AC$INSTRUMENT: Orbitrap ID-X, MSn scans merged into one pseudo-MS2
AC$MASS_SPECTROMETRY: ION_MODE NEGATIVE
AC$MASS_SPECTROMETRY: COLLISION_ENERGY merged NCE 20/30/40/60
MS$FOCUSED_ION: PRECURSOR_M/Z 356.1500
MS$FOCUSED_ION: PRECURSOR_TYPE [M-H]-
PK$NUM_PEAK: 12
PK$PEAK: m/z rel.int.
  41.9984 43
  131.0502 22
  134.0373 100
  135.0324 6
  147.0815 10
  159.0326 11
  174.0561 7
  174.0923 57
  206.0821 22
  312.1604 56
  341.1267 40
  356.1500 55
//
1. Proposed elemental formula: C20H23NO5
2. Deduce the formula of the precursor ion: C20H22NO5-
3. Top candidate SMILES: COc1ccc(OC)c(C(C)NC(=O)CCc2ccc(C(=O)O)cc2)c1
4. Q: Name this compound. 4-(2-{[1-(2,5-dimethoxyphenyl)ethyl]carbamoyl}ethyl)benzoic acid
